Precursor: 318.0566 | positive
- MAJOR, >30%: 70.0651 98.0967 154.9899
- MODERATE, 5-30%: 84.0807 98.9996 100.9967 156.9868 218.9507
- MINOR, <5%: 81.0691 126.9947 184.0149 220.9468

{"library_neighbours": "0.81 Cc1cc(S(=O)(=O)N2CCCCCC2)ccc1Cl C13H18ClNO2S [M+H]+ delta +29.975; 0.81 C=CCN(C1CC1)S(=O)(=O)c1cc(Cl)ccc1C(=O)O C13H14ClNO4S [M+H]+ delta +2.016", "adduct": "[M+H]+", "neutral_mass": "317.0489", "candidate_formulas": "C13H16ClNO4S (+1.5 ppm), C14H8F5NO2 (+5.7 ppm), C9H16ClNO9 (-6.4 ppm); 74 CHNOPSFCl formulas within 10 ppm", "formula": "C13H16ClNO4S", "rdbe": "6", "smiles": "O=C(O)c1ccc(Cl)c(S(=O)(=O)N2CCCCCC2)c1", "instrument": "Bruker timsTOF Pro 2", "collision_energy": "40 eV", "ccs": "164.2"}
